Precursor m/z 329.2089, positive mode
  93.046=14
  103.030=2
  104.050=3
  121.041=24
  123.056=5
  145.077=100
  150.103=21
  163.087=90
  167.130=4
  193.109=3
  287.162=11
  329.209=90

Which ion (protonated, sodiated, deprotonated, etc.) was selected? [M+H]+
So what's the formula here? C17H24N6O
Identify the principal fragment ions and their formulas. 287.162 C14H19N6O+; 167.130 C8H15N4+; 163.087 C9H11N2O+; 150.103 C8H12N3+; 145.077 C9H9N2+; 123.056 C6H7N2O+; 121.041 C6H5N2O+; 93.046 C5H5N2+
Annotated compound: N-{2-ethyl-5H,6H,7H,8H-[1,2,4]triazolo[1,5-a]pyridin-8-yl}-2-[(propan-2-yl)amino]pyridine-3-carboxamide
Q: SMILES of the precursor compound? C1(NC(=O)c2cccnc2NC(C)C)CCCn2nc(CC)nc21
Instrument: Bruker timsTOF Pro 2
Collision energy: stepped 20/40/60 eV
CCS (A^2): 184.6
